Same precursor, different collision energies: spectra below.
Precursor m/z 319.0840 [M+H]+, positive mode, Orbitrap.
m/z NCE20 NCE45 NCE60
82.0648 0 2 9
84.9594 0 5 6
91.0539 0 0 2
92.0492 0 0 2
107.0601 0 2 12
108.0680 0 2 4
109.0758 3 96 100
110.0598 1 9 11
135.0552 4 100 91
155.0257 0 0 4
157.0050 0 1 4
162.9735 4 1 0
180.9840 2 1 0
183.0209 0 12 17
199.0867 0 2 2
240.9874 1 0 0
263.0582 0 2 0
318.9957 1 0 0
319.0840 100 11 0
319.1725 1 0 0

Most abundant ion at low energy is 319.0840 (C16H16ClN2O3+); at high energy it is 109.0758 (C6H9N2+).
MS2 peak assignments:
183.0209 C9H8ClO2+, 135.0552 C7H7N2O+, 109.0758 C6H9N2+, 107.0601 C6H7N2+
What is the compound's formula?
C16H15ClN2O3
Proposed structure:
Cc1ccncc1NC(=O)Cc1cc(Cl)c2c(c1)OCCO2
